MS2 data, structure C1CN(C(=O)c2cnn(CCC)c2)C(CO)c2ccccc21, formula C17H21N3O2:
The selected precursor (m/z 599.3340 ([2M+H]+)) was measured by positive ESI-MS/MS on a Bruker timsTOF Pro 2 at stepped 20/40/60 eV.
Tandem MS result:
# M/Z | Intensity | label
300.171 | 100 | C17H22N3O2+
282.164 | 2 | 
162.090 | 4 | C10H12NO+
146.097 | 43 | C10H12N+
137.072 | 74 | C7H9N2O+
132.076 | 3 | 
129.066 | 5 | 
95.025 | 6 | C4H3N2O+
